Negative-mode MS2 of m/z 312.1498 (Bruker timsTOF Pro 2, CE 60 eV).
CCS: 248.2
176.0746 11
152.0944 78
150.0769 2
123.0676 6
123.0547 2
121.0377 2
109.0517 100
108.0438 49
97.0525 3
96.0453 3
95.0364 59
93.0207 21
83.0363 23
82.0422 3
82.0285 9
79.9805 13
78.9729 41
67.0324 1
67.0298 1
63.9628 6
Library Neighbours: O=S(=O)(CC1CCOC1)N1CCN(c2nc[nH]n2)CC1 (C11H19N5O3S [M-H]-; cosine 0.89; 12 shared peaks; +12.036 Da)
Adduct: [M-H]-
Candidate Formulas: C13H23N5O2S (-0.5 ppm), C12H28ClN3O2S (-6.4 ppm), C13H28FNO2S2 (+8.1 ppm); 27 CHNOPSFCl formulas within 10 ppm
Formula: C13H23N5O2S
Fragments: 152.0944 C6H10N5-, 109.0517 C4H5N4-, 95.0364 C3H3N4-, 83.0363 C2H3N4-, 78.9729 HNO2S-
Smiles: O=S(=O)(CC1CCCCC1)N1CCN(c2nc[nH]n2)CC1
